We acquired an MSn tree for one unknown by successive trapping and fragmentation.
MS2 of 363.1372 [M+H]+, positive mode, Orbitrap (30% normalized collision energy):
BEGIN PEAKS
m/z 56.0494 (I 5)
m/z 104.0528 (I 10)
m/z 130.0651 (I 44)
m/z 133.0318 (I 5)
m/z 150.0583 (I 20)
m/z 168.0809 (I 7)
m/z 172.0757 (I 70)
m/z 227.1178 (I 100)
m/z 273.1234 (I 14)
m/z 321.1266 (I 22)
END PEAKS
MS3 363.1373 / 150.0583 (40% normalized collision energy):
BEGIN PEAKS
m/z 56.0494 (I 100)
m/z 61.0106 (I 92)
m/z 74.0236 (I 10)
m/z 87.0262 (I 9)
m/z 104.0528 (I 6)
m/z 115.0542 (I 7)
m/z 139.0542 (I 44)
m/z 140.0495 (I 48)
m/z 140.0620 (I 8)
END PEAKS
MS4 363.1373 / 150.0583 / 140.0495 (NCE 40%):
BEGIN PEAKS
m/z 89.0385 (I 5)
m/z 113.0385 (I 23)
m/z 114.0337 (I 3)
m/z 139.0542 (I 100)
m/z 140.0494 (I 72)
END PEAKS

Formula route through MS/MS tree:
C18H23N2O4S+, minus C13H11NO2 gives C5H12NO2S+
formula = C18H22N2O4S
smiles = CSCCC(NC(=O)CCn1cc(C(C)=O)c2ccccc21)C(=O)O
name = (2S)-2-[3-(3-acetylindol-1-yl)propanoylamino]-4-methylsulfanylbutanoic acid
